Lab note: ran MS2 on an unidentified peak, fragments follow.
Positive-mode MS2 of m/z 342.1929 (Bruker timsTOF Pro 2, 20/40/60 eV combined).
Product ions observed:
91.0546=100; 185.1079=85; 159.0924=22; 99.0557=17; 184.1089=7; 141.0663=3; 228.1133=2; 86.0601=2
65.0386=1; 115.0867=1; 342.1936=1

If [M+H]+ is correct, the neutral compound is 342.1929 - 1.0073 = 341.1856 Da.
Entry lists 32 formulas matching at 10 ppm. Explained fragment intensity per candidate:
C18H23N5O2 +1.3 ppm, 100%
C15H24FN5O3 -2.0 ppm, 99%
C16H22F3N5 +8.5 ppm, 96%
Best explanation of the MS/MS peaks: C18H23N5O2 (+1.3 ppm, RDBE 10).
Explained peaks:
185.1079 C12H13N2+, loss of C6H11N3O2
184.1089 C8H14N3O2+, loss of C10H10N2
159.0924 C10H11N2+, loss of C8H13N3O2
99.0557 C4H7N2O+, loss of C14H17N3O
91.0546 C7H7+, loss of C11H17N5O2; benzyl/tropylium
Annotated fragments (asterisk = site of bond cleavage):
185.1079 *C(C)c1cnn(Cc2ccccc2)c1
184.1089 *C(C)NC(=O)N1CCNC(=O)CC1
159.0924 *c1cnn(Cc2ccccc2)c1
91.0546 *Cc1ccccc1
The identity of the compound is CC(NC(=O)N1CCNC(=O)CC1)c1cnn(Cc2ccccc2)c1, formula C18H23N5O2.
